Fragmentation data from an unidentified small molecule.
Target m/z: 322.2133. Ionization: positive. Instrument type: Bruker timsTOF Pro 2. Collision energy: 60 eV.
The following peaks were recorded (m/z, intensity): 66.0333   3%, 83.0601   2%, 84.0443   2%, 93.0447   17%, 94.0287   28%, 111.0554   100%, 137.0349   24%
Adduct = [M+H]+
Neutral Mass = 321.2052
Formula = C17H27N3O3
Rdbe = 6
Smiles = CCC(CO)NC(=O)Nc1ncccc1OCC1CCCCC1
